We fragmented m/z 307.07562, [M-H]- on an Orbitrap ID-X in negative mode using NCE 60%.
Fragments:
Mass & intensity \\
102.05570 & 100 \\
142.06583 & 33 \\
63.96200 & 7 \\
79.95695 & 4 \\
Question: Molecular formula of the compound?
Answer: C14H16N2O4S
Question: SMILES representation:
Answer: S(=O)(=O)(Cc1cccc2cccnc12)N(C)C(C)C(=O)O
